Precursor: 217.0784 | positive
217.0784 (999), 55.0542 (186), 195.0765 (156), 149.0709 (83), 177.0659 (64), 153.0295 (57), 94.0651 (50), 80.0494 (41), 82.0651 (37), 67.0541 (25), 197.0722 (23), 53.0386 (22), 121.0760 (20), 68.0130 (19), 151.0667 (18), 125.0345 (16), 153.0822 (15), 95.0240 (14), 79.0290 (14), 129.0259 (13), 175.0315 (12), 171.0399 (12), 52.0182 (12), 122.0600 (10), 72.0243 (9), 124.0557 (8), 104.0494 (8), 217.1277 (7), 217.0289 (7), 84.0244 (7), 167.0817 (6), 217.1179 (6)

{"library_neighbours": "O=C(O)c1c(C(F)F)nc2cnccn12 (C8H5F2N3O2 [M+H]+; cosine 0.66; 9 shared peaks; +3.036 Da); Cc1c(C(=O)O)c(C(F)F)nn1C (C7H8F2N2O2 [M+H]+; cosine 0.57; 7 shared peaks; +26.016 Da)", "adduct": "[M+H]+", "formula": "C9H10F2N2O2", "smiles": "O=C(O)c1c(C(F)F)nc2n1CCCC2", "instrument": "Orbitrap ID-X, MSn scans merged into one pseudo-MS2", "collision_energy": "NCE 20/40/45/60 merged"}
